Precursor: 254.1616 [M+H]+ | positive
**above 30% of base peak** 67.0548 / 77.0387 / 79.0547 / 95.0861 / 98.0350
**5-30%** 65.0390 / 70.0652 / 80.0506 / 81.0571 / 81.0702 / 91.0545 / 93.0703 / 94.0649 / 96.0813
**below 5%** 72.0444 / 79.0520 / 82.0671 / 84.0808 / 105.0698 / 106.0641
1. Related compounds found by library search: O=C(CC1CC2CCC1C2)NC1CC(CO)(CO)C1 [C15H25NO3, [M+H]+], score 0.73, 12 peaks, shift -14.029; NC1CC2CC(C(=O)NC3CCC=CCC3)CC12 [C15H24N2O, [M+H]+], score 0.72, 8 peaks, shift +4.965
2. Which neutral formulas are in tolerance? C11H19N5O2 (+1.8 ppm), C9H24N3O3P (-4.8 ppm), C10H23NO6 (+7.1 ppm); 6 CHNOPSFCl formulas within 10 ppm
3. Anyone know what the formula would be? C11H19N5O2
4. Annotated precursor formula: C11H20N5O2+
5. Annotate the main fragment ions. 98.0350 C3H4N3O+; 95.0861 C7H11+; 79.0547 C6H7+; 77.0387 C6H5+; 67.0548 C5H7+
6. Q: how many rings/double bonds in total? 5
7. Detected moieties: amide; primary amine
8. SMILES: CC1(N)CCCCC1C(=O)NCc1n[nH]c(=O)[nH]1
9. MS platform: Bruker timsTOF Pro 2
10. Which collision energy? 60 eV
11. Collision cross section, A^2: 164.8
